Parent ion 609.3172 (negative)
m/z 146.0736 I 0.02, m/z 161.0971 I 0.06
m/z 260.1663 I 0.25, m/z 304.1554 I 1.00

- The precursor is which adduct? [2M-H]-
- Which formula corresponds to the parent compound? C17H23NO4
- Top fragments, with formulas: 304.1554 C17H22NO4-; 260.1663 C16H22NO2-; 161.0971 C11H13O-
- Groups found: carboxylic acid, lactam, methoxy, benzene ring
- Canonical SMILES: CCCCN1C(=O)CCC(C(=O)O)C1c1ccc(OC)cc1
- Instrument: Bruker timsTOF Pro 2
- Energy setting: 40 eV
- CCS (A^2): 249.1
